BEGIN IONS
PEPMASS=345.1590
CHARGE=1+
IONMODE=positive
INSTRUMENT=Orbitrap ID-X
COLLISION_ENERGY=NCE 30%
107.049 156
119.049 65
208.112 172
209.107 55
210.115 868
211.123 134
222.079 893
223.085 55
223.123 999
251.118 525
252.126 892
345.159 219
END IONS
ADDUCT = [M+H]+
CANDIDATE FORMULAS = C17H20F4N2O (+1.6 ppm), C14H21F5N2O2 (-1.7 ppm), C22H20N2O2 (-2.2 ppm), C13H28O8S (+3.6 ppm); 31 CHNOPSFCl formulas within 5 ppm
FORMULA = C22H20N2O2
PRECURSOR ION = C22H21N2O2+
SMILES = CCn1c2ccccc2c2cc(NC(=O)COc3ccccc3)ccc21
